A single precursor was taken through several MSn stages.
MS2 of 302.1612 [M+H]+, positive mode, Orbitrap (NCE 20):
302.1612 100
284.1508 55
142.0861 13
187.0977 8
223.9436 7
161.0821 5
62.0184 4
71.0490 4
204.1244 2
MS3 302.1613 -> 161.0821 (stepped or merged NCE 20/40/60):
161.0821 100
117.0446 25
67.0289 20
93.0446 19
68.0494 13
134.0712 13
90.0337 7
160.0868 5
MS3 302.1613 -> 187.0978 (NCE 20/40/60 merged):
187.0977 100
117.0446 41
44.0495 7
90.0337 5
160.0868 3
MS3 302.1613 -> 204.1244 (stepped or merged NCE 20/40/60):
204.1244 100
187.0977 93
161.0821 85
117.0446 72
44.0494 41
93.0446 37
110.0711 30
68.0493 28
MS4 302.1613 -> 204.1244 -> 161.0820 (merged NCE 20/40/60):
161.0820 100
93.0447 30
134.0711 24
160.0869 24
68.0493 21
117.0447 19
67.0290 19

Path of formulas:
C15H20N5O2+ -(C7H11NO2)-> C8H9N4+
C15H20N5O2+ -(C5H9NO2)-> C10H11N4+
C15H20N5O2+ -(C5H6O2)-> C10H14N5+ -(C2H5N)-> C8H9N4+
1. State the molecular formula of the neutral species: C15H19N5O2
2. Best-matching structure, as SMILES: O=C(NCCNc1cc(-n2cccc2)ncn1)C1CCCO1
